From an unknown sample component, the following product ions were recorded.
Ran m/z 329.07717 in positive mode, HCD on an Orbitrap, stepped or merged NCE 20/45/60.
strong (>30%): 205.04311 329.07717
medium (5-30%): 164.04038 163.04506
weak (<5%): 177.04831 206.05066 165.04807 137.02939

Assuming [M+H]+, what neutral mass results? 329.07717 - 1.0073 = 328.0699 Da.
At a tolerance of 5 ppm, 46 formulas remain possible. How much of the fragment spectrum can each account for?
C17H16N2OS2 -1.6 ppm, 100%
C14H14F2N2O3S +1.7 ppm, 100%
C11H19Cl2FN4S +2.3 ppm, 84%
C9H18ClFN6S2 -2.4 ppm, 94%
Parsimony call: C17H16N2OS2 (-1.6 ppm, RDBE 11) beats C14H14F2N2O3S, which covers the fragments equally but needs more heteroatom kinds.
Which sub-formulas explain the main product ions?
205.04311 C10H9N2OS+, loss of C7H8S
177.04831 C9H9N2S+, loss of C8H8OS
164.04038 C8H8N2S+, loss of C9H9OS
163.04506 C9H9NS+, loss of C8H8NOS
Output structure Cc1ccc(SCC(=O)Nc2ccc3nc(C)sc3c2)cc1, formula C17H16N2OS2.
